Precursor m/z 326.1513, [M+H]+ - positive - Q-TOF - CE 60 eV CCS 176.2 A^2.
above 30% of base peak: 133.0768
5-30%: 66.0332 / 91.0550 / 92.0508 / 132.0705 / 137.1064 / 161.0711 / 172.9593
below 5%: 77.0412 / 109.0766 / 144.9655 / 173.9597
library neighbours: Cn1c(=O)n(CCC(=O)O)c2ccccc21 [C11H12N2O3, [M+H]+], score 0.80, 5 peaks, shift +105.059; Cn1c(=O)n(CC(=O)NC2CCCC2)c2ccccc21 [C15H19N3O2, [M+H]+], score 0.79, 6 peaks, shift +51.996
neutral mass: 325.1426
candidate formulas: C13H22F3N3OS (+1.4 ppm), C18H19N3O3 (+4.3 ppm), C13H25FNO5P (-4.3 ppm); 36 CHNOPSFCl formulas within 10 ppm
formula: C18H19N3O3
precursor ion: C18H20N3O3+
fragments: 161.0711 C9H9N2O+, 133.0768 C8H9N2+, 132.0705 C8H8N2+, 92.0508 C6H6N+, 91.0550 C7H7+
diagnostic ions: 91.0550 = benzyl/tropylium
smiles: Cn1c(=O)n(CC(=O)Nc2ccc(CCO)cc2)c2ccccc21
